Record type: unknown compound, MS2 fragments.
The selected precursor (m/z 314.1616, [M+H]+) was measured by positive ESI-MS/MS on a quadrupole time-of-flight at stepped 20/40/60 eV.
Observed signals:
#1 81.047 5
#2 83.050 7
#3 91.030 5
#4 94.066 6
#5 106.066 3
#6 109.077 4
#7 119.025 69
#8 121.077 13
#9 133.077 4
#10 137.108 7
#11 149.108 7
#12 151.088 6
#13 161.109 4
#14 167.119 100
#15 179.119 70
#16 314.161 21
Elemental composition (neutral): C16H19N5O2
Elucidated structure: CCn1nccc1C1OCCC1CNC(=O)c1c[nH]c(C#N)c1
